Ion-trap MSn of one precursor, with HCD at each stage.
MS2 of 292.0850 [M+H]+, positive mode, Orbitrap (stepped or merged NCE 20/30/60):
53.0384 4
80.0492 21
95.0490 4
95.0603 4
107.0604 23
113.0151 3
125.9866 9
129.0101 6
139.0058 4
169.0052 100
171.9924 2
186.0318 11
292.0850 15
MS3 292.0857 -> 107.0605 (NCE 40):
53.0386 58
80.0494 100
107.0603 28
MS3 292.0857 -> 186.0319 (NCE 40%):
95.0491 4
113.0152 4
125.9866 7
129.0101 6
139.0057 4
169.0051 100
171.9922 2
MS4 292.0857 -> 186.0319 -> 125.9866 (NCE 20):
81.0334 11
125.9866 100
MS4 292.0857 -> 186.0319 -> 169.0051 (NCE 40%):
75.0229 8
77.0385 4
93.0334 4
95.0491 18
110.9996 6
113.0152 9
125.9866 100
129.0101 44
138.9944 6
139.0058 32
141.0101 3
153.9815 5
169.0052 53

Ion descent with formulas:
C14H15ClN3O2+ -(C8H8ClNO2)-> C6H7N2+
C14H15ClN3O2+ -(C6H6N2)-> C8H9ClNO2+ -(C2H6NO)-> C6H3ClO+
C14H15ClN3O2+ -(C6H6N2)-> C8H9ClNO2+ -(H3N)-> C8H6ClO2+
State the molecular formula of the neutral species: C14H14ClN3O2
Proposed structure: COc1cc(Cl)ccc1C(=O)N1CCc2nc[nH]c2C1
Assigned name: 5-(4-CHLORO-2-METHOXYBENZOYL)-4,5,6,7-TETRAHYDRO-1H-IMIDAZO[4,5-C]PYRIDINE
